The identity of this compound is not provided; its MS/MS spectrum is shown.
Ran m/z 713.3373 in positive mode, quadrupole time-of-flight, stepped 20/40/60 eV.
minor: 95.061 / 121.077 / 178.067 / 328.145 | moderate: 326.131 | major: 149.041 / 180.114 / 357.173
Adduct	[2M+H]+
Formula	C19H21FN4O2
Smiles	CN1C(=O)CC(CNCc2cc3cc(F)ccc3o2)C1c1cnn(C)c1
